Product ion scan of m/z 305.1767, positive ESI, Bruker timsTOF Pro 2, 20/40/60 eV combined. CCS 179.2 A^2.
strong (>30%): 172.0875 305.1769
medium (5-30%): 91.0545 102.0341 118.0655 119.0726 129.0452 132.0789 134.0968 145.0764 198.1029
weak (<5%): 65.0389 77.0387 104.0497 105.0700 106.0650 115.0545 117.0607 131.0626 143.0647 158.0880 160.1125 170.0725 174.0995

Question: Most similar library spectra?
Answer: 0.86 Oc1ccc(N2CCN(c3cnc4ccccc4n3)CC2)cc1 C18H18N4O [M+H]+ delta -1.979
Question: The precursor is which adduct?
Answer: [M+H]+
Question: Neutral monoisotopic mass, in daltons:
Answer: 304.1688
Question: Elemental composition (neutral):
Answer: C19H20N4
Question: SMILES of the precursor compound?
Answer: c1(N2CCN(c3cccc(C)c3)CC2)cnc2ccccc2n1
